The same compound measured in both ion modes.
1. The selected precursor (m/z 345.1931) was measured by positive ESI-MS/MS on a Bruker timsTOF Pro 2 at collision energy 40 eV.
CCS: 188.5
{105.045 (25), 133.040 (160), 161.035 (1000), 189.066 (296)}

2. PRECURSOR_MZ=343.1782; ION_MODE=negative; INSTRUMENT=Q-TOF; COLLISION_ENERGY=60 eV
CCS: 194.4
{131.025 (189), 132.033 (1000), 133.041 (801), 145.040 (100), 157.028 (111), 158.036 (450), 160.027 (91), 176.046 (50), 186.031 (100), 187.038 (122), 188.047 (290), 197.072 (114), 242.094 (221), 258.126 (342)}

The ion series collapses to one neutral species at 344.1858 from 345.1931 as [M+H]+; 344.1855 from 343.1782 as [M-H]-.
Molecular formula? C18H24N4O3
Annotated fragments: from the [M+H]+ precursor, 189.066 C10H9N2O2+, 161.035 C8H5N2O2+, 133.040 C7H5N2O+
Assigned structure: CCOc1nc2cc(C(=O)NC3C(=O)NCC3(CC)CC)ccc2[nH]1
